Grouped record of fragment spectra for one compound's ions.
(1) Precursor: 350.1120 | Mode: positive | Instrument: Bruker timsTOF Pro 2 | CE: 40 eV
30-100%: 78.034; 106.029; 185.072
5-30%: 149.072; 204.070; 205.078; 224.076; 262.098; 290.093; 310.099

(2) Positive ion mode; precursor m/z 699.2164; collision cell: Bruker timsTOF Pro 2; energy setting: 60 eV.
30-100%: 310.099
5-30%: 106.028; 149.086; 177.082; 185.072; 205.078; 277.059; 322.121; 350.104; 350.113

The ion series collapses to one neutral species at 349.1047 from 350.1120 as [M+H]+; 349.1046 from 699.2164 as [2M+H]+.
What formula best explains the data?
C17H14F3N3O2
Annotate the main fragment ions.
from the [2M+H]+ precursor, 310.099 C17H13FN3O2+, 106.028 C6H4NO+
Which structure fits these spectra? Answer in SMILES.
O=C1NCCN(C(=O)c2cccnc2)C1c1ccccc1C(F)(F)F
